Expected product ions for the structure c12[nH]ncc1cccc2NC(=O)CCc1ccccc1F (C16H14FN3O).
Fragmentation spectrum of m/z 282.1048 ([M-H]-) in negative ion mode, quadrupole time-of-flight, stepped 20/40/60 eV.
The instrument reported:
m/z:282.106 | intensity:100 | annotation:C16H13FN3O-; m/z:131.049 | intensity:39 | annotation:C9H7O-; m/z:132.057 | intensity:29 | annotation:C7H6N3-; m/z:262.099 | intensity:26 | annotation:C16H12N3O-;
m/z:218.074 | intensity:10; m/z:104.051 | intensity:3; m/z:158.036 | intensity:3 | annotation:C8H4N3O-; m/z:234.105 | intensity:2
CCS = 167.0
